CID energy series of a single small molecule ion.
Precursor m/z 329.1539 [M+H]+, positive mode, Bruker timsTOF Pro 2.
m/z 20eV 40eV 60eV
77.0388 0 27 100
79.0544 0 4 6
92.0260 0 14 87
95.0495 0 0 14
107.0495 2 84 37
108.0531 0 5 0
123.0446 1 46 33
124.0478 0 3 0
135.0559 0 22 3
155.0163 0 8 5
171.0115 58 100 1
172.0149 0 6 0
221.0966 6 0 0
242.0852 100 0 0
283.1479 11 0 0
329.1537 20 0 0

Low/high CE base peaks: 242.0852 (C11H16NO3S+) / 77.0388 (C6H5+).
Provide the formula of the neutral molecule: C15H24N2O4S
Give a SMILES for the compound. CCN(C)C(=O)C(NS(=O)(=O)c1ccc(OC)cc1)C(C)C
